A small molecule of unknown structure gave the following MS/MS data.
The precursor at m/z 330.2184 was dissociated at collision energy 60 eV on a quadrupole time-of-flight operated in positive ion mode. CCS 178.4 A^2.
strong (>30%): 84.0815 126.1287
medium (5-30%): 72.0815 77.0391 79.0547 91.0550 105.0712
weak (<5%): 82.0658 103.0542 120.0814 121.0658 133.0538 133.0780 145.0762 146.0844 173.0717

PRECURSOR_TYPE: [M+H]+. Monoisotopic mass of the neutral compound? 329.2103. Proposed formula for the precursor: C19H28N3O2+. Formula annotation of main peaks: 126.1287 C8H16N+, 105.0712 C8H9+, 91.0550 C7H7+, 84.0815 C5H10N+, 82.0658 C5H8N+, 79.0547 C6H7+, 77.0391 C6H5+, 72.0815 C4H10N+. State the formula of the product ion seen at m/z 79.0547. C6H7+. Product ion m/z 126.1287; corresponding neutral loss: C11H12N2O2. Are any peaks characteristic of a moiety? 77.0391 = phenyl. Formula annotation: C19H27N3O2. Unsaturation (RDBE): 8. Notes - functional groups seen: tertiary amine; benzene ring. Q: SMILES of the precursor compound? Cc1cc(C)cc(OCc2noc(CN(C(C)C)C3CCC3)n2)c1. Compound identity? N-({3-[(3,5-dimethylphenoxy)methyl]-1,2,4-oxadiazol-5-yl}methyl)-N-(propan-2-yl)cyclobutanamine.
